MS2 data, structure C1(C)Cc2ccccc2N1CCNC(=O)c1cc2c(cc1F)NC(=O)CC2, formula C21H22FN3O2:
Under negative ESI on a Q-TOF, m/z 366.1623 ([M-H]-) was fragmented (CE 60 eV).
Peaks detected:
m/z          Abundance
116.0512     0.07
134.0421     0.10
135.0490     0.17
144.0451     0.06
146.0392     0.04
149.0275     0.05
157.0414     0.03
162.0366     0.23
163.0440     1.00
164.0515     0.40
171.0557     0.07
177.0598     0.45
189.0461     0.03
190.0659     0.07
190.0694     0.03
199.0508     0.18
203.0627     0.03
213.0672     0.21
219.0584     0.20
233.0722     0.07
